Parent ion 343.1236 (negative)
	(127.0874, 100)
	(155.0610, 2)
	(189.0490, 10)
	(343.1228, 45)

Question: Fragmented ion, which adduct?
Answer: [M-H]-
Question: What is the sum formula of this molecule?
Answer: C17H20N4O2S
Question: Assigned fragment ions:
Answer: 189.0490 C10H9N2S-; 127.0874 C6H11N2O-
Question: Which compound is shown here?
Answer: N1-[2-(5-methylthiophen-2-yl)pyridin-3-yl]piperidine-1,3-dicarboxamide
Question: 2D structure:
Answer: Cc1ccc(-c2ncccc2NC(=O)N2CCCC(C(N)=O)C2)s1
Question: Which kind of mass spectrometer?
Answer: Bruker timsTOF Pro 2
Question: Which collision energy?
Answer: 20/40/60 eV combined
Question: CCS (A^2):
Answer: 192.8
